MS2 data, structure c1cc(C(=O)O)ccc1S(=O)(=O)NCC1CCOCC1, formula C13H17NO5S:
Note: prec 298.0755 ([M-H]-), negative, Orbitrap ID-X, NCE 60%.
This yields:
        MZ  Rel. Int. annotation
    48.975          3       HOS-
    63.962         60       O2S-
    64.970        100      HO2S-
    93.034          2     C6H5O-
   139.993         31   C6H4O2S-
   160.043          7 C6H10NO2S-
   178.054         54 C6H12NO3S-
